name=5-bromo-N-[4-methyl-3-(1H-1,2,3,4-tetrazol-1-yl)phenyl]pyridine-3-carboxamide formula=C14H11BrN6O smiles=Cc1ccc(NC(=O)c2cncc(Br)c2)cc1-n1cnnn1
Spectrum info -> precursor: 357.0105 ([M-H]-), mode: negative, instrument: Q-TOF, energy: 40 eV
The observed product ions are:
172.0517 100
78.9196 58
158.0362 24
155.9449 3
Collision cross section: 175.5
